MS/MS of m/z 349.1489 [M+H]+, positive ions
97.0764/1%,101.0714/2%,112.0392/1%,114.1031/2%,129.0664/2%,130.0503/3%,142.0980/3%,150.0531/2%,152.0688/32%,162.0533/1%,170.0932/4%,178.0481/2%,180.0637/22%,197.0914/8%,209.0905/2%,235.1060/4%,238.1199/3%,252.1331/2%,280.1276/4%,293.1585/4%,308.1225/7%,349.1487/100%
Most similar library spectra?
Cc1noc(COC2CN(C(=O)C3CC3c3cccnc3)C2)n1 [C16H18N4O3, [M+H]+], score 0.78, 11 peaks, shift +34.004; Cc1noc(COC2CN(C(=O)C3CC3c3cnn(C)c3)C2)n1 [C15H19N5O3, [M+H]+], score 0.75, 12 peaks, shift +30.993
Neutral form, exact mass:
348.1409
Proposed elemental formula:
C14H19F3N4O3
Annotate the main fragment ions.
293.1585 C12H20F3N4O+, 235.1060 C10H14F3N2O+, 180.0637 C7H9F3NO+, 152.0688 C6H9F3N+, 142.0980 C6H12N3O+
Output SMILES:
N1(C(=O)C2CCN(CC(F)(F)F)C2)CC(OCc2nc(C)no2)C1
Which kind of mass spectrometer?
Bruker timsTOF Pro 2
Which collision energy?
20 eV
CCS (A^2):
177.2
